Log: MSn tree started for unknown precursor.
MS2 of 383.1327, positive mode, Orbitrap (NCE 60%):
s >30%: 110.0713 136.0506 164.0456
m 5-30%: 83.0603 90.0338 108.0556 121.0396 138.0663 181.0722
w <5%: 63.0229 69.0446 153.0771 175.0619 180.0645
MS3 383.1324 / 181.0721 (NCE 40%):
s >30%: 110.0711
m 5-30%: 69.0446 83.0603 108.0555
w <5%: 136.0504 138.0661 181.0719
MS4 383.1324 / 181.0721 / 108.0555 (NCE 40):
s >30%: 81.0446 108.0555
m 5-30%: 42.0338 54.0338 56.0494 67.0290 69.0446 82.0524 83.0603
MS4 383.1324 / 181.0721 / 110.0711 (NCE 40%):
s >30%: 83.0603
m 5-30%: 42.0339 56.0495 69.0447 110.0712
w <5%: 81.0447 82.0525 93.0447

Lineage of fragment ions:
C15H15N10O3+, minus C8H6N6O gives C7H9N4O2+, minus C2H3NO2 gives C5H6N3+
C15H15N10O3+, minus C8H6N6O gives C7H9N4O2+, minus C2HNO2 gives C5H8N3+
Question: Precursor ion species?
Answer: [M+H]+
Question: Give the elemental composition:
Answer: C15H14N10O3
Question: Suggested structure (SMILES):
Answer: Cn1ccnc1C1(CNC(=O)c2ccc(-c3nn[nH]n3)cn2)NC(=O)NC1=O
